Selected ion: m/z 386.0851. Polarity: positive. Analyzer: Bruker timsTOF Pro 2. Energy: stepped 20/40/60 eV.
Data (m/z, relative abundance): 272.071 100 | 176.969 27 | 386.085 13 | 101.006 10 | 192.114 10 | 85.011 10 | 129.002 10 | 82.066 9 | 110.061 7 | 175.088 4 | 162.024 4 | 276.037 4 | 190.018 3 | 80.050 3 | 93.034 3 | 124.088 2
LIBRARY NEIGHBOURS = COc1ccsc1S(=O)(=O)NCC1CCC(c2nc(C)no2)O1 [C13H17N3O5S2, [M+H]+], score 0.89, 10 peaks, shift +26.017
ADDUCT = [M+H]+
FORMULA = C15H19N3O5S2
FRAGMENTS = 272.071 C10H14N3O4S+; 192.114 C10H14N3O+; 176.969 C5H5O3S2+; 101.006 C4H5OS+; 85.011 C4H5S+
SMILES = COc1ccsc1S(=O)(=O)NCC1CCC(c2nc(C3CC3)no2)O1
